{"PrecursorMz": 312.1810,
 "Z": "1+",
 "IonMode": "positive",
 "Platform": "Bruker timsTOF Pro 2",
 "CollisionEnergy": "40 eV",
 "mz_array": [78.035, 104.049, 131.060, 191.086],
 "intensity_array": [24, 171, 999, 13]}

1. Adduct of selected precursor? [M+H]+
2. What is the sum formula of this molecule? C17H21N5O
3. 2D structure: CCn1ccnc1C1OCCC1NCc1cnn2ccccc12
